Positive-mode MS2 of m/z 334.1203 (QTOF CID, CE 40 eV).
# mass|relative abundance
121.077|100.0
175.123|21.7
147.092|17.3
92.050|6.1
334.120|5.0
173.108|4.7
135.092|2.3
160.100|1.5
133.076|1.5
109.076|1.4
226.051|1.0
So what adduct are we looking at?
[M+H]+
Mass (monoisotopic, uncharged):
333.1123
Product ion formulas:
175.123 C11H15N2+, 173.108 C11H13N2+, 147.092 C9H11N2+
Fragment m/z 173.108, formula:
C11H13N2+
Molecular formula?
C14H18F3N3OS
Please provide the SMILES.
Cc1cccc(N2CCC(NC(=O)CSC(F)(F)F)CC2)n1
